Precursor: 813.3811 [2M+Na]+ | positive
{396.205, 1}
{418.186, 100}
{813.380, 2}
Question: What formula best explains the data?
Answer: C21H25N5O3
Question: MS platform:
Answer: Bruker timsTOF Pro 2
Question: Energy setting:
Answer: 20 eV
Question: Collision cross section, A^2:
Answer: 276.2
